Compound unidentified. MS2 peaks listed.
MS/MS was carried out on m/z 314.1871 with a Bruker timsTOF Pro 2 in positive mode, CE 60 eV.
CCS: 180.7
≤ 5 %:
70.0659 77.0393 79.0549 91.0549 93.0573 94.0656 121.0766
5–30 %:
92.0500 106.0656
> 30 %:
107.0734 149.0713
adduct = [M+H]+
formula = C18H23N3O2
smiles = CCc1ccc(C2CCCN2C(=O)NCc2ccc(C)nc2)o1
name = 2-(5-ethylfuran-2-yl)-N-[(6-methylpyridin-3-yl)methyl]pyrrolidine-1-carboxamide
